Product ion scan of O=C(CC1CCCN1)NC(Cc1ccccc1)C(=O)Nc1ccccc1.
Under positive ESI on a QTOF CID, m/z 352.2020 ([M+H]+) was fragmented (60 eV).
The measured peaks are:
**high [> 30 %]** 120.082 [C8H10N+]
**mid [5–30 %]** 70.066 [C4H8N+], 103.055 [C8H7+]
**low [≤ 5 %]** 77.039 [C6H5+], 91.055 [C7H7+], 93.070 [C7H9+]
CCS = 187.6
